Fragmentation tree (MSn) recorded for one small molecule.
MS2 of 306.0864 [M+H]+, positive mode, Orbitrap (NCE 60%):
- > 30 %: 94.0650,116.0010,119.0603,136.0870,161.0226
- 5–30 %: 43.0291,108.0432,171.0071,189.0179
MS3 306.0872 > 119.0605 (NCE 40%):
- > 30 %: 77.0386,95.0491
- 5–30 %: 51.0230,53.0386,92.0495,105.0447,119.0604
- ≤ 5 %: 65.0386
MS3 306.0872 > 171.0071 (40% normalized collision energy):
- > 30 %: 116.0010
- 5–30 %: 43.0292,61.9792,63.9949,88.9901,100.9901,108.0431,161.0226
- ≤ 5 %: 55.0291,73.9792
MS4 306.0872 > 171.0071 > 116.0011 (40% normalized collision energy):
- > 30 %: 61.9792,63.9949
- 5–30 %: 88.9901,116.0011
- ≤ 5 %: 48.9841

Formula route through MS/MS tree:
C12H13ClN7O+ -(C5H6ClN5O)-> C7H7N2+
C12H13ClN7O+ -(C7H9N3)-> C5H4ClN4O+ -(C2HNO)-> C3H3ClN3+
formula	C12H12ClN7O
class	Diazines / Pyrazines
smiles	NC(=NC(=O)c1nc(Cl)c(N)nc1N)Nc1ccccc1
